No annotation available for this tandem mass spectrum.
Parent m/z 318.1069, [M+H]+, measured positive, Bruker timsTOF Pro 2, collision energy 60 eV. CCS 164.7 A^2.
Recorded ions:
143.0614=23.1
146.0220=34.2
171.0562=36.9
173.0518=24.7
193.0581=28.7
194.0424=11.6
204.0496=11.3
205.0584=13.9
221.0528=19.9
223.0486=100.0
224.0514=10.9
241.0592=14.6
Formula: C13H14F3N3O3
Rdbe: 7
Smiles: COC(=O)c1ccc(C(F)(F)F)nc1N1CCC(C(N)=O)C1
